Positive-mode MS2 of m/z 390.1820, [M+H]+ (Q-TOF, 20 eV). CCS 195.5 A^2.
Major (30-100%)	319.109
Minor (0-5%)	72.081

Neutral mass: 389.1739. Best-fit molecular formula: C23H23N3O3. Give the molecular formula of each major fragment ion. 319.109 C19H15N2O3+. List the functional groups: amide, methoxy, benzene ring, pyridine, pyrrolidine. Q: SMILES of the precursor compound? COc1nc(C(=O)Nc2cccc(C)c2C(=O)N2CCCC2)cc2ccccc12.
